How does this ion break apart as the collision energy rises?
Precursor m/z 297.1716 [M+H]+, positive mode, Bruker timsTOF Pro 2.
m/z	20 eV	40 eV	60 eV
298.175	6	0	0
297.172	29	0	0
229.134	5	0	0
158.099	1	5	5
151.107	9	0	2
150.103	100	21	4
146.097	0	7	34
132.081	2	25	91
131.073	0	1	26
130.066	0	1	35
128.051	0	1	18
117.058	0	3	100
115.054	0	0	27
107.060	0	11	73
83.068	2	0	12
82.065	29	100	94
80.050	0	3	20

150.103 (C8H12N3+) is most intense at low collision energy but is overtaken by 117.058 (C8H7N+) at high collision energy.
{"formula": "C17H20N4O", "smiles": "CC(C(=O)N1CCc2ccccc21)N1CC(n2cccn2)C1", "name": "1-(2,3-dihydro-1H-indol-1-yl)-2-[3-(1H-pyrazol-1-yl)azetidin-1-yl]propan-1-one"}
